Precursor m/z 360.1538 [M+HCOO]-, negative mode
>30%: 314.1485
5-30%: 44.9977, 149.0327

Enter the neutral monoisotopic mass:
315.1558
From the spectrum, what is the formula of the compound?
C15H20F3N3O
What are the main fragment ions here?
314.1485 C15H19F3N3O-, 149.0327 C5H4F3N2-
Neutral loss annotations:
CH2O2 (formic acid from the adduct) to 314.1485
RDBE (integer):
6
Groups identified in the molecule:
amide; pyrazole; trifluoromethyl
Annotation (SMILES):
CC(NC(=O)c1cc(C(F)(F)F)nn1C)C1CC2CCC1C2
Instrument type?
Orbitrap ID-X
Energy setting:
NCE 20%
